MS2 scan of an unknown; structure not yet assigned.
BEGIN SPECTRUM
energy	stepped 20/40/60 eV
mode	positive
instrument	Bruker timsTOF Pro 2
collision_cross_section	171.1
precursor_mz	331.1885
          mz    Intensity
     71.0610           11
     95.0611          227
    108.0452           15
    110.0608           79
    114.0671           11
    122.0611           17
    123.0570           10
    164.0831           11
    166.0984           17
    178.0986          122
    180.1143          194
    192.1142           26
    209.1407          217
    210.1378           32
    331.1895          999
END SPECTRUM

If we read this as [M+H]+, the neutral should be 331.1885 - 1.0073 = 330.1812 Da.
38 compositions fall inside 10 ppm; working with C16H22N6O2 (+2.4 ppm; RDBE 9).
My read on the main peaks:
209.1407 C10H17N4O+, loss of C6H6N2O
180.1143 C9H14N3O+, loss of C7H9N3O
178.0986 C9H12N3O+, loss of C7H11N3O
110.0608 C6H8NO+, loss of C10H15N5O
95.0611 C5H7N2+, loss of C11H16N4O2
Putative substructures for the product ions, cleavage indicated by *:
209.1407 *N1CCC(c2cc(O)nc(N(C)C)n2)C1
110.0608 *CC(=O)N1CCC(*)C1
95.0611 *Cc1cnn(C)c1
So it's CN(C)c1nc(O)cc(C2CCN(C(=O)Cc3cnn(C)c3)C2)n1, which fits C16H22N6O2.
